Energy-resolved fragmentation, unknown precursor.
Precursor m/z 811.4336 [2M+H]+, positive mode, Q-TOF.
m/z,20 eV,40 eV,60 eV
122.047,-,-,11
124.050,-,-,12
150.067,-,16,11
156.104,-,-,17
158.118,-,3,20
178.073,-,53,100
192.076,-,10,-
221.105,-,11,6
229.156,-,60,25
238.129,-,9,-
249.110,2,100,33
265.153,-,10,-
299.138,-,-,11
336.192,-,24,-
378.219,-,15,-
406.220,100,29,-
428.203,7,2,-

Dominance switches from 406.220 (C18H28N7O4+) to 178.073 (C7H8N5O+) across the collision energy range.
Which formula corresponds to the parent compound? C18H27N7O4
SMILES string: CCOC(=O)C1CCN(C(=O)CN(C)C(=O)C2=C(C)N(C)c3nnnn3C2)CC1
